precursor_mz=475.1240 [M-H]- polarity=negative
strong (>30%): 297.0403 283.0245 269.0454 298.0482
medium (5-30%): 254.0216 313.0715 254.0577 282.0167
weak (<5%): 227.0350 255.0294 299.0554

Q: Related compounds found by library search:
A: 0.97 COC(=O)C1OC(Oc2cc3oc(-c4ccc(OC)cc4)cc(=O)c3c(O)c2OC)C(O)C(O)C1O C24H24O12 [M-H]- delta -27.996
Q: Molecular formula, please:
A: C23H24O11
Q: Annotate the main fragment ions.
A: 298.0482 C16H10O6-; 297.0403 C16H9O6-; 269.0454 C15H9O5-
Q: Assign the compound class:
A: Phenylpropanoids and polyketides > Flavonoids
Q: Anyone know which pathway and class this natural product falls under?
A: Shikimates and Phenylpropanoids > Flavonoids
Q: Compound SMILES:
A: COc1ccc(-c2cc(=O)c3c(O)c(OC)c(OC4OC(CO)C(O)C(O)C4O)cc3o2)cc1
Q: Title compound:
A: linaroside
Q: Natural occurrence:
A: Linaria sessilis, Linaria kokanica and 2 more
Q: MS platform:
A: Orbitrap ID-X
Q: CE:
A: 60% (normalized)
